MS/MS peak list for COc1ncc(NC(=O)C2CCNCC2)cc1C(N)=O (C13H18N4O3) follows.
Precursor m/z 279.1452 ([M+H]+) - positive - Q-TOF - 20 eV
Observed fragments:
strong (>30%): 112.0762 [C6H10NO+] 279.1454 [C13H19N4O3+]
medium (5-30%): 84.0801 [C5H10N+] 168.0771 [C7H10N3O2+]
weak (<5%): 94.0660 [C6H8N+]
Collision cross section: 172.4
